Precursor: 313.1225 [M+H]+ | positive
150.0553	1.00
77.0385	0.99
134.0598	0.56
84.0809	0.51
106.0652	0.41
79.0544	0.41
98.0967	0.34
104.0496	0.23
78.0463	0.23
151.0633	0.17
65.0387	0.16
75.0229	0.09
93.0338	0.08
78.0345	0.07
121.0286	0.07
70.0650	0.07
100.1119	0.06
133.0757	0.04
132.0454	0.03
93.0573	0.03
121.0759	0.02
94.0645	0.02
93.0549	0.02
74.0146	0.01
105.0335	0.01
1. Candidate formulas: C12H25O5PS (-2.6 ppm), C14H20N2O4S (+2.7 ppm), C8H21N6O3PS (+6.0 ppm), C15H21FN2S2 (+7.1 ppm), C15H21O5P (+8.2 ppm); 50 CHNOPSFCl formulas within 10 ppm
2. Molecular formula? C14H20N2O4S
3. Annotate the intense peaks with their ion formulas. 150.0553 C8H8NO2+; 134.0598 C8H8NO+; 106.0652 C7H8N+; 84.0809 C5H10N+; 77.0385 C6H5+
4. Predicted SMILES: c1(C(=O)O)ccc(N(C)S(=O)(=O)N2CCCC(C)C2)cc1
5. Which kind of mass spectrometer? Bruker timsTOF Pro 2
6. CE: 60 eV
7. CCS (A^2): 171.1
